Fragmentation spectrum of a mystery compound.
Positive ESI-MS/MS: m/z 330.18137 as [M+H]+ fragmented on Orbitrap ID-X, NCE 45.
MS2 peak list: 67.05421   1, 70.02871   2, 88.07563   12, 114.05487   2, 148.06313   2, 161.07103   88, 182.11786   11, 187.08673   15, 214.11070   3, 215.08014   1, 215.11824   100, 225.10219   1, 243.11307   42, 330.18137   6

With [M+H]+ as the ion type, we get M = 330.18137 - 1.0073 = 329.1741.
The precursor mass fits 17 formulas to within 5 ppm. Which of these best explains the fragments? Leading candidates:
C9H25FN7O3P +0.1 ppm, 67%
C10H25ClFN7O2 -0.4 ppm, 60%
C18H23N3O3 +0.5 ppm, 100%
C11H23N9OS -1.6 ppm, 38%
C12H24N7O2P +3.6 ppm, 94%
Top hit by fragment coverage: C18H23N3O3 [+0.5 ppm, RDBE 9]
The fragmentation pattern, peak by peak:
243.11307 C14H15N2O2+, loss of morpholine (C4H9NO)
215.11824 C13H15N2O+, loss of C5H9NO2
187.08673 C11H11N2O+, loss of C7H13NO2
182.11786 C10H16NO2+, loss of C8H8N2O
161.07103 C9H9N2O+, loss of C9H15NO2
88.07563 C4H10NO+, loss of C14H14N2O2
Give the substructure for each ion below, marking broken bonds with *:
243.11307 *C(=O)C1CCN(c2nc3cc(C)ccc3o2)CC1
215.11824 *C1CCN(c2nc3cc(C)ccc3o2)CC1
182.11786 *CCC(CC*)C(=O)N1CCOCC1
88.07563 *N1CCOCC1
So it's Cc1ccc2oc(N3CCC(C(=O)N4CCOCC4)CC3)nc2c1, which fits C18H23N3O3.
